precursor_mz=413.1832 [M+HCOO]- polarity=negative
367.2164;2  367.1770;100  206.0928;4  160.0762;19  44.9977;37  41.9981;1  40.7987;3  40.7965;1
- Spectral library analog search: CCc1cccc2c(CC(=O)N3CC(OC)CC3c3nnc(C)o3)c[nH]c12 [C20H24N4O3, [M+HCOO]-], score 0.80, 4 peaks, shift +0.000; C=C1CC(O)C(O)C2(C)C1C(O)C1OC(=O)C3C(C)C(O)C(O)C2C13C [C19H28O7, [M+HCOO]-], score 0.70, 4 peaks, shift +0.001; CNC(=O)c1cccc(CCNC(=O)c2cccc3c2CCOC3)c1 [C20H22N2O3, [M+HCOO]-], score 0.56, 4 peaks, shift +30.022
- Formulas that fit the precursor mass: C20H24N4O3 (+0.4 ppm), C13H30ClN6O2P (-1.7 ppm), C15H33ClN4S2 (+4.0 ppm), C19H29ClN2O3 (-4.5 ppm); 30 CHNOPSFCl formulas within 5 ppm
- Elemental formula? C20H24N4O3
- Precursor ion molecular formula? C21H25N4O5-
- Major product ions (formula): 367.1770 C20H23N4O3-; 206.0928 C10H12N3O2-; 160.0762 C10H10NO-
- Best-matching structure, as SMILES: O=C1CCc2cc(CC(=O)NC3CC(Cn4cccn4)CC3O)ccc2N1
- MS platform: Orbitrap ID-X
- Collision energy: NCE 20
